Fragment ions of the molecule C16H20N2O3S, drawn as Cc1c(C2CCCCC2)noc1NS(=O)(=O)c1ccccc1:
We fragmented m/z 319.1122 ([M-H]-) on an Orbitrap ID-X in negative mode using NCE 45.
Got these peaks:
 Peak m/z intensity       ion
=============================
  41.9981      0.11
  63.9620      0.04      O2S-
  92.0502      0.15    C6H6N-
  93.0342      0.03    C6H5O-
 141.0011      0.24  C6H5O2S-
 156.0120      1.00 C6H6NO2S-
